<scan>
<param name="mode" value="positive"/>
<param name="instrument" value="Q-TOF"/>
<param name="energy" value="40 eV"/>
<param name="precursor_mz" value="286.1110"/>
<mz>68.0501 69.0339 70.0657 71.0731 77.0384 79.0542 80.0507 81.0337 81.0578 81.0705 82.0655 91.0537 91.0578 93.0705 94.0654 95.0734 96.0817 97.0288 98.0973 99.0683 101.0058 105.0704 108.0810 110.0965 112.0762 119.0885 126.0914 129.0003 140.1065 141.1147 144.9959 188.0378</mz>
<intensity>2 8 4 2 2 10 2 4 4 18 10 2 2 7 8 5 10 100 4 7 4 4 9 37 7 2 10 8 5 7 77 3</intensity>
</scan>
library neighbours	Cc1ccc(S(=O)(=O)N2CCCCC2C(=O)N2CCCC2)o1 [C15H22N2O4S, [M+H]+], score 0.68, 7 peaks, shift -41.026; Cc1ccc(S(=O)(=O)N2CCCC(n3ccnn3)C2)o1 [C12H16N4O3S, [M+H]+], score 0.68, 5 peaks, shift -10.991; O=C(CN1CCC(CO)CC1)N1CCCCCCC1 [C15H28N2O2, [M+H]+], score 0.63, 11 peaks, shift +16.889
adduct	[M+H]+
candidate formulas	C13H19NO4S (+0.9 ppm), C8H20ClN5O2S (+3.9 ppm), C15H21Cl2N (-4.8 ppm), C11H22ClFNO2P (-8.2 ppm); 28 CHNOPSFCl formulas within 10 ppm
formula	C13H19NO4S
fragments	144.9959 C5H5O3S+; 126.0914 C7H12NO+; 110.0965 C7H12N+; 108.0810 C7H10N+; 96.0817 C6H10N+; 82.0655 C5H8N+; 81.0705 C6H9+; 79.0542 C6H7+
groups	sulfonamide; morpholine; furan
smiles	Cc1ccc(S(=O)(=O)N2CCOCC2(C)C2CC2)o1
